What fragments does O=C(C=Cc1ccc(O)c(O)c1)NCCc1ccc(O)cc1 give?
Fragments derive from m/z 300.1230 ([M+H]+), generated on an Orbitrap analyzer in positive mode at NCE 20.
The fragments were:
ion at 121.0647, 20 (C8H9O+)
ion at 138.0912, 6 (C8H12NO+)
ion at 163.0388, 100 (C9H7O3+)
ion at 300.1230, 28 (C17H18NO4+)
